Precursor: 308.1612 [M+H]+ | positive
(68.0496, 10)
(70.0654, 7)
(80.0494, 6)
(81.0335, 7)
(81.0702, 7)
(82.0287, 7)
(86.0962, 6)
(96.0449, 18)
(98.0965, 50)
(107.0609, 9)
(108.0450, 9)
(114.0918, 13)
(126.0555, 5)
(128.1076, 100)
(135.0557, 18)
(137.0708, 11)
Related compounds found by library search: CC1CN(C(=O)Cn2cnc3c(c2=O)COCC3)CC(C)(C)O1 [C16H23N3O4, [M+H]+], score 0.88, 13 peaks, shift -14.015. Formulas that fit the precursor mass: C15H21N3O4 (+2.3 ppm), C10H22ClN7O2 (+5.1 ppm), C15H22ClN5 (-8.0 ppm), C15H24ClF2NO (+8.1 ppm); 21 CHNOPSFCl formulas within 10 ppm. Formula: C15H21N3O4. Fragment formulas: 135.0557 C7H7N2O+; 128.1076 C7H14NO+; 114.0918 C6H12NO+; 98.0965 C6H12N+; 96.0449 C5H6NO+. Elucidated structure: CC1(C)CN(C(=O)Cn2cnc3c(c2=O)COCC3)CCO1. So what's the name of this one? 3-[2-(2,2-dimethylmorpholin-4-yl)-2-oxoethyl]-3H,4H,5H,7H,8H-pyrano[4,3-d]pyrimidin-4-one. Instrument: Bruker timsTOF Pro 2. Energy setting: 60 eV. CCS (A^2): 174.9.
